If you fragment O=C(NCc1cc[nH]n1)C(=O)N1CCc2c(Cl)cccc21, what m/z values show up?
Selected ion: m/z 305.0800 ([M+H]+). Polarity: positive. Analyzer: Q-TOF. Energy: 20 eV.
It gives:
305.080 19
260.059 10
234.080 11
224.082 4
180.022 7
154.042 62
152.046 12
124.051 14
81.045 100
